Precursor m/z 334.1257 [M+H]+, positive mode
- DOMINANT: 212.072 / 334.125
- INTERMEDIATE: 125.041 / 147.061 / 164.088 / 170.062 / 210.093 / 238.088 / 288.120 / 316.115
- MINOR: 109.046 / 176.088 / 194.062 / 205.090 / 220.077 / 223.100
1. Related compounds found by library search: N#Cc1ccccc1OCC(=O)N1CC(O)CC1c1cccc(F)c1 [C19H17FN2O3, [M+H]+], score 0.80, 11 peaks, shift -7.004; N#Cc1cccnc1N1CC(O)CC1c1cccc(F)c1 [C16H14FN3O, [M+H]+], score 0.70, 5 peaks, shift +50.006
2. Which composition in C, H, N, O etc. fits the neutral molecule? C18H17F2NO3
3. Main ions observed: 316.115 C18H16F2NO2+; 288.120 C17H16F2NO+; 238.088 C12H13FNO3+; 212.072 C10H11FNO3+; 210.093 C11H13FNO2+
4. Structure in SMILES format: O=C(COc1ccccc1F)N1CC(O)CC1c1ccc(F)cc1
5. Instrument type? Bruker timsTOF Pro 2
6. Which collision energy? 20 eV
7. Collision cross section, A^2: 173.5
